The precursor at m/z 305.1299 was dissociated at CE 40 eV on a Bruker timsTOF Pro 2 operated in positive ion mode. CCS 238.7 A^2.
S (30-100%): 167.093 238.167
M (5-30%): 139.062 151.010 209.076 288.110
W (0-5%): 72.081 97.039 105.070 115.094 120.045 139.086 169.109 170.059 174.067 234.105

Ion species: [M+Na]+
Candidate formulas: C22H18 (-0.6 ppm), C14H22N2O2S (+1.7 ppm), C10H22N2O7 (-7.2 ppm), C16H20F2O2 (-8.7 ppm); 21 CHNOPSFCl formulas within 10 ppm
Elemental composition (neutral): C14H22N2O2S
What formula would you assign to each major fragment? 209.076 C10H13N2OS+; 167.093 C9H13NO2+; 151.010 C7H5NOS+
Mass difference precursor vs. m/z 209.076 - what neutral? C4H9NaO
Propose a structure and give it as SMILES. O=C(NCC1CCOC1C(C)(C)C)c1csnc1C
